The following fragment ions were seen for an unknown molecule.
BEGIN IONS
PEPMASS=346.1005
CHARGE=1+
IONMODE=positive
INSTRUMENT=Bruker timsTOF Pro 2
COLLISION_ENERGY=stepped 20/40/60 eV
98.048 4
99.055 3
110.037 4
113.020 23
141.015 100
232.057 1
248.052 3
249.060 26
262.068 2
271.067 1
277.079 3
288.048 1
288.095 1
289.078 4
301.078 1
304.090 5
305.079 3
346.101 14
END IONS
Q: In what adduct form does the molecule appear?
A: [M+H]+
Q: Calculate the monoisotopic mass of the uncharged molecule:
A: 345.0925
Q: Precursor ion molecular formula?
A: C17H14F2N3O3+
Q: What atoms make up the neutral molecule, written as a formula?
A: C17H13F2N3O3
Q: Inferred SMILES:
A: Cc1noc(COc2ccc(NC(=O)c3cc(F)ccc3F)cc2)n1
Q: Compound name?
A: 2,5-difluoro-N-{4-[(3-methyl-1,2,4-oxadiazol-5-yl)methoxy]phenyl}benzamide
